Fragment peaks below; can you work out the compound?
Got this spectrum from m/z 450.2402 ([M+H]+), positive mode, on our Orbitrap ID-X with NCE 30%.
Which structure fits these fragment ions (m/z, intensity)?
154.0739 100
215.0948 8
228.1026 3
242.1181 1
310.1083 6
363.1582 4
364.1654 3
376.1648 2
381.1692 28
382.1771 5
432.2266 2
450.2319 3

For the [M+H]+ case the neutral comes to 450.2402 - 1.0073 = 449.2329 Da.
56 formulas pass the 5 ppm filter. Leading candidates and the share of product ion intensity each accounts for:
C20H37Cl2N5O2 +1.1 ppm, 86%
C19H31N9O2S +1.7 ppm, 93%
C17H33FN7O4P +3.0 ppm, 73%
C26H31N3O4 +3.3 ppm, 98%
On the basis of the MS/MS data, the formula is C26H31N3O4 (+3.3 ppm; 13 rings and double bonds).
Interpretation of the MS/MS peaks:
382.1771 C21H24N3O4+, loss of C5H8
381.1692 C21H23N3O4+, loss of C5H9
228.1026 C14H14NO2+, loss of C12H18N2O2
215.0948 C13H13NO2+, loss of C13H19N2O2
154.0739 C7H10N2O2+, loss of C19H22NO2
Which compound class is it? 1-benzopyrans
Hit: Asperversiamide H, C26H31N3O4, C=CC(C)(C)C1(CC2NC(=O)C3CCCN3C2=O)C(=O)Nc2cc3c(cc21)C=CC(C)(C)O3
